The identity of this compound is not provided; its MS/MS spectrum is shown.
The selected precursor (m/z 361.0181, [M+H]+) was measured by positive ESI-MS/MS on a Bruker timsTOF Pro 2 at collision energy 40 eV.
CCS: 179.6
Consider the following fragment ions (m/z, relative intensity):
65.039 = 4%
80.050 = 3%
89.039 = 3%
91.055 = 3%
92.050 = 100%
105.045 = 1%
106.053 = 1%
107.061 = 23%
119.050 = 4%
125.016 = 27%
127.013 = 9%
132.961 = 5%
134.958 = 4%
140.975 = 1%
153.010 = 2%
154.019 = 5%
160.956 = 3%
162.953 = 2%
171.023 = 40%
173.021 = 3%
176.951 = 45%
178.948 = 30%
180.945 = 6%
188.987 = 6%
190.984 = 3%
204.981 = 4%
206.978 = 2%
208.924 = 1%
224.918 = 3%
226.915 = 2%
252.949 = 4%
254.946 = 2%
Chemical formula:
C14H14Cl2N2O3S
Structure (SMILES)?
CCOc1c(S(=O)(=O)NCc2ccccn2)ccc(Cl)c1Cl
